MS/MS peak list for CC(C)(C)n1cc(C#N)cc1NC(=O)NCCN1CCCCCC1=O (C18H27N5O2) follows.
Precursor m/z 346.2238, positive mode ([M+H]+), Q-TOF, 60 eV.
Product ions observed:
81.045; 0.029 (C4H5N2+) | 87.056; 0.029 (C3H7N2O+) | 91.029; 0.021 (C5H3N2+) | 98.060; 0.033 (C5H8NO+) | 99.056; 0.144 (C4H7N2O+) | 106.040; 0.091 (C5H4N3+) | 107.024; 0.033 (C5H3N2O+) | 108.056; 0.112 (C5H6N3+) | 112.112; 0.072 (C7H14N+) | 134.035; 0.295 (C6H4N3O+) | 139.124; 0.020 (C8H15N2+) | 140.108; 1.000 (C8H14NO+)
CCS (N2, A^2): 194.8
